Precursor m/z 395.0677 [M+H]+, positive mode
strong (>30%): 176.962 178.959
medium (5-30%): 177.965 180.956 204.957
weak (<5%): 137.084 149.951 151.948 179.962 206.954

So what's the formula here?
C17H16Cl2N4O3
Major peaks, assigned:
204.957 C6H3Cl2N2O2+, 176.962 C5H3Cl2N2O+
Which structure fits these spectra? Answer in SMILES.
CCOc1ccc(N(CCC#N)C(=O)Cn2ncc(Cl)c(Cl)c2=O)cc1
Molecule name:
N-(2-cyanoethyl)-2-(4,5-dichloro-6-oxo-1,6-dihydropyridazin-1-yl)-N-(4-ethoxyphenyl)acetamide
MS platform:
Bruker timsTOF Pro 2
Collision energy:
40 eV
CCS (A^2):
187.1
